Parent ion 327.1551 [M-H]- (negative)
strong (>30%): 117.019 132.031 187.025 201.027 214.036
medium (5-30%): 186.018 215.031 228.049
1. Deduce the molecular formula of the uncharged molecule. C14H19F3N6
2. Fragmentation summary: 214.036 C7H3F3N5-, 187.025 C6H2F3N4-, 132.031 C5H2N5-
3. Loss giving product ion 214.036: C7H15N
4. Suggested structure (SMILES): c1(NCCN2CCCCCC2)nc(C(F)(F)F)nc2[nH]cnc12
5. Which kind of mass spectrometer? Bruker timsTOF Pro 2
6. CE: 60 eV
7. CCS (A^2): 181.5
